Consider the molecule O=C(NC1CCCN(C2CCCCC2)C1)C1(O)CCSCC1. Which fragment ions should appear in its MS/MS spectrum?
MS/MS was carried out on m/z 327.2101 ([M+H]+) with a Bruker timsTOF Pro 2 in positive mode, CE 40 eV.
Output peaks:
strong (>30%): 84.0819 [C5H10N+] 166.1599 [C11H20N+] 245.1330 [C11H21N2O2S+] 327.2116 [C17H31N2O2S+]
medium (5-30%): 83.0866 [C6H11+] 101.1082 [C5H13N2+] 113.1085 [C6H13N2+] 117.0377 [C5H9OS+] 227.1218 [C11H19N2OS+] 228.1073 [C11H18NO2S+]
